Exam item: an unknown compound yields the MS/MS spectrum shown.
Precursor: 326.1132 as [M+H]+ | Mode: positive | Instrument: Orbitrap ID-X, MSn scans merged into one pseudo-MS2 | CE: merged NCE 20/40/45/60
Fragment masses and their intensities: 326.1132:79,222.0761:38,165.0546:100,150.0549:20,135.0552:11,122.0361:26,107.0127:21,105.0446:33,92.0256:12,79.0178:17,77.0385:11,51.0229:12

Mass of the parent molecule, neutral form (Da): 325.1063
Elemental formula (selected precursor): C17H16N3O4+
Identify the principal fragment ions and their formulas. 165.0546 C9H9O3+, 150.0549 C8H8NO2+, 122.0361 C7H6O2+
Interpret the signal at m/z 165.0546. C9H9O3+
Proposed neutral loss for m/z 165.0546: C8H7N3O
Fingerprint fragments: 77.0385 = phenyl
Write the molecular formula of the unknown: C17H15N3O4
Compute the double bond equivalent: 12
Which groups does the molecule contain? amide, methoxy, benzene ring, pyridine
Known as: 2,4-DIMETHOXY-N-[3-(PYRIDIN-3-YL)-1,2-OXAZOL-5-YL]BENZAMIDE
Structure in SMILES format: c1cc(OC)cc(OC)c1C(=O)Nc1cc(-c2cccnc2)no1
